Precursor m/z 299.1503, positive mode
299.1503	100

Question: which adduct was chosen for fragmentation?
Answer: [M+H]+
Question: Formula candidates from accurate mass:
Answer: C16H18N4O2 (+0.2 ppm), C8H20ClFN8O (-0.8 ppm), C16H26OS2 (+1.7 ppm), C11H21F3N4S (-2.9 ppm), C15H22O6 (+4.6 ppm); 14 CHNOPSFCl formulas within 5 ppm
Question: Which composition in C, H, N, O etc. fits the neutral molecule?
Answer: C16H18N4O2
Question: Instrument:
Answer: Orbitrap ID-X
Question: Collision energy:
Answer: 20% (normalized)
